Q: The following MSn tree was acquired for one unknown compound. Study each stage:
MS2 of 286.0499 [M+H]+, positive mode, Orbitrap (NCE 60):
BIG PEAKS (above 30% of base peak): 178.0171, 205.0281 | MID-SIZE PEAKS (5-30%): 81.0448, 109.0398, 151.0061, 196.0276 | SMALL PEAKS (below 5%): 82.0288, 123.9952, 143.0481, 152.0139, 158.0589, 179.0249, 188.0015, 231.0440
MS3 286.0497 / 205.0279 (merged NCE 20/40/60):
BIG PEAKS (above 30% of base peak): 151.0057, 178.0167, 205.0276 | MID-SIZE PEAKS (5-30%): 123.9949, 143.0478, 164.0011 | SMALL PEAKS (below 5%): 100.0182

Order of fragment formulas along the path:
C13H9ClN5O+, minus C4H3NO gives C9H6ClN4+
Neutral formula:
C13H8ClN5O
Superclass/class:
Organoheterocyclic compounds > Diazanaphthalenes > Benzodiazines
Connectivity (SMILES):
Nc1nc2ccc(Cl)cc2c2nc(-c3ccco3)nn12
